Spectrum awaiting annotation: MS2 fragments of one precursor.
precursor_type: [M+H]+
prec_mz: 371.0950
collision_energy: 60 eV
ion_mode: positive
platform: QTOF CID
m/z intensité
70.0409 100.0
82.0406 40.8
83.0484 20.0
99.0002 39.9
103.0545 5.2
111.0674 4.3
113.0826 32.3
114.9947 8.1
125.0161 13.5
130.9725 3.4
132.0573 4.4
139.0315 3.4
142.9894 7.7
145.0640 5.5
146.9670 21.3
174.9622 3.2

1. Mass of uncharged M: 370.0866
2. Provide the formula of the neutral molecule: C15H19ClN4O3S
3. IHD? 8
4. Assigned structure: CN(Cc1nnc[nH]1)S(=O)(=O)c1cc(Cl)ccc1OCCC1CC1
